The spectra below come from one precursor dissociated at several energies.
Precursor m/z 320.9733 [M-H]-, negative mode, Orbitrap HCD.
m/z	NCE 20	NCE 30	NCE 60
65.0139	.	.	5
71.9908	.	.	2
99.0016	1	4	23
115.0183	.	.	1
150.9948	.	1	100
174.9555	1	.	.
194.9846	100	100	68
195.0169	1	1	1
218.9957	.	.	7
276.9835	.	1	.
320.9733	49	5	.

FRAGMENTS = 194.9846 C9H4ClO3-, 99.0016 C3H3N2S-
FORMULA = C13H7ClN2O4S
SMILES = c1cc2oc(=O)c(C(=O)Nc3nccs3)c(O)c2cc1Cl
